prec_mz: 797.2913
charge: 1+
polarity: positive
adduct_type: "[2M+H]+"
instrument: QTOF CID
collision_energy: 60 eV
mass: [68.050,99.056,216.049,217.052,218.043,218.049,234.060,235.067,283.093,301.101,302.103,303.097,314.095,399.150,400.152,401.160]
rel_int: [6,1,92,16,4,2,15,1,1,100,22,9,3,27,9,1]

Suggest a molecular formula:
C20H22N4O3S
Groups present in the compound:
amide, alcohol, benzene ring, pyrrolidine, thiazole
Structure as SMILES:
c1cc(C)ccc1Cc1nc(C(=O)N2CC(O)CC2c2nnc(CC)o2)cs1
